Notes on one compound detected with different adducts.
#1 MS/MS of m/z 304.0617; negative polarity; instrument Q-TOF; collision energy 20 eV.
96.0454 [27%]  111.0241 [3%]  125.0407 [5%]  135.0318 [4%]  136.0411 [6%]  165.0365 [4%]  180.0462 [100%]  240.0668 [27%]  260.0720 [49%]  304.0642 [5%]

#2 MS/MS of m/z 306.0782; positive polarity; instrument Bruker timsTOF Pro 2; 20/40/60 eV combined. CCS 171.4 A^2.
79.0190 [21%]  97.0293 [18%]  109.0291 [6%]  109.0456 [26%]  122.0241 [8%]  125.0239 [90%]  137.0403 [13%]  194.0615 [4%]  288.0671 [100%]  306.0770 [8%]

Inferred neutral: 305.0690 from 304.0617 as [M-H]-; 305.0709 from 306.0782 as [M+H]+
{"formula": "C15H12FNO5", "fragments": "from the [M-H]- precursor, 260.0720 C14H11FNO3-; 240.0668 C14H10NO3-; 180.0462 C9H7FNO2-; 125.0407 C7H6FO-; 96.0454 C5H6NO-", "name": "5-{[(7-fluoro-2,3-dihydro-1-benzofuran-2-yl)formamido]methyl}furan-2-carboxylic acid", "smiles": "O1c2c(F)cccc2CC1C(=O)NCc1ccc(C(=O)O)o1"}
